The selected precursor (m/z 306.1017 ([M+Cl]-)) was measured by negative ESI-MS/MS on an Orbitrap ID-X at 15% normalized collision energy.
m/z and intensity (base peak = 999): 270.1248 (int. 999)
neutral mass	271.1321
candidate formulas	C15H17N3O2 (+0.8 ppm), C8H17N9S (-1.7 ppm), C10H20F3N3S (-2.6 ppm), C9H23Cl2N5 (-2.8 ppm), C10H18ClN7 (+4.0 ppm); 9 CHNOPSFCl formulas within 5 ppm
formula	C15H17N3O2
precursor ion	C15H17ClN3O2-
fragments	270.1248 C15H16N3O2-
smiles	CC1(CNC(=O)c2cnc(-c3ccccc3)[nH]2)COC1
